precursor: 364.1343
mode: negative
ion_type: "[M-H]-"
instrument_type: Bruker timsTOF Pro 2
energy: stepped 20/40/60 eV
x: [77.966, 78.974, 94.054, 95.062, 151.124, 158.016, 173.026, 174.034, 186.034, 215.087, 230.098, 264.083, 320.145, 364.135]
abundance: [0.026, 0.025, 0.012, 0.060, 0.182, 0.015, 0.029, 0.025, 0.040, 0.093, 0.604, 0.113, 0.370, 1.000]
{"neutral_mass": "365.1409", "precursor_ion": "C17H22N3O4S-", "fragments": "320.145 C16H22N3O2S-; 151.124 C9H15N2-; 95.062 C5H7N2-", "formula": "C17H23N3O4S", "rdbe": "8", "groups": "carboxylic acid, sulfonamide, benzene ring, pyrazole", "smiles": "c1cc(CNS(=O)(=O)c2c(C)nn(CC(C)C)c2C)ccc1C(=O)O", "name": "4-{[3,5-dimethyl-1-(2-methylpropyl)-1H-pyrazole-4-sulfonamido]methyl}benzoic acid"}
